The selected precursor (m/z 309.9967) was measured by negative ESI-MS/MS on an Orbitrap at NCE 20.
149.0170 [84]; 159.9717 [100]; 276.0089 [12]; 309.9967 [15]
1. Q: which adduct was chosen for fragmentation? [M-H]-
2. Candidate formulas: C6H10ClF3N3O4P (-3.1 ppm), C13H11Cl2N3S (-3.5 ppm), C9H14NO5PS2 (-3.6 ppm); 36 CHNOPSFCl formulas within 5 ppm
3. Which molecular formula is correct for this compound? C13H11Cl2N3S
4. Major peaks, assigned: 276.0089 C13H8Cl2N3-; 159.9717 C6H4Cl2N-
5. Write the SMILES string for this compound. SC(=NCc1cccnc1)Nc1ccc(Cl)c(Cl)c1
